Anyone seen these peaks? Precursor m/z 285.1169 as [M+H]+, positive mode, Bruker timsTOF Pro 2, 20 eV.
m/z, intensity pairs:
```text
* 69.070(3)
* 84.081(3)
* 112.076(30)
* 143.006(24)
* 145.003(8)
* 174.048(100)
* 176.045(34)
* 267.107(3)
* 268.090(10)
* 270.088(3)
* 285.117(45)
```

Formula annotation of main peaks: 268.090 C14H16ClFNO+, 174.048 C8H10ClFN+, 143.006 C7H5ClF+, 112.076 C6H10NO+, 69.070 C5H9+. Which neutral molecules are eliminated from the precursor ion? H3N (ammonia) to 268.090. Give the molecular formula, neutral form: C14H18ClFN2O. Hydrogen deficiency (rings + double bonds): 6. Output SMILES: CN(Cc1ccc(F)cc1Cl)C(=O)C1CCCC1N.
